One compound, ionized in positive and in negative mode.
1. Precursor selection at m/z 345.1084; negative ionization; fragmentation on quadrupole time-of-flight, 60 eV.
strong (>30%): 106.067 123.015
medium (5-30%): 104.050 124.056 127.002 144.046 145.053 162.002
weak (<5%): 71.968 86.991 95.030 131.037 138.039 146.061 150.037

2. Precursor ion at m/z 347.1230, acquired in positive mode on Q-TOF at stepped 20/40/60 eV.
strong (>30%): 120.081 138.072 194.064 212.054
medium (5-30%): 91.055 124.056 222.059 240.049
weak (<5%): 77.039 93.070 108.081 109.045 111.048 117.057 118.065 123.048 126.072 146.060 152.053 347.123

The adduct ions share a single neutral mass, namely 346.1157 from 345.1084 as [M-H]-, 346.1157 from 347.1230 as [M+H]+.
What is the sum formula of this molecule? C18H19FN2O2S
Fragment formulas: from the [M+H]+ precursor, 240.049 C11H11FNO2S+; 212.054 C10H11FNOS+; 194.064 C10H12NOS+; 138.072 C8H9FN+; 120.081 C8H10N+
Best-matching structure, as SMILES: Cc1ccc(NC(=O)CSCC(=O)N(C)c2ccccc2F)cc1
Identified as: N-(2-fluorophenyl)-N-methyl-2-({[(4-methylphenyl)carbamoyl]methyl}sulfanyl)acetamide
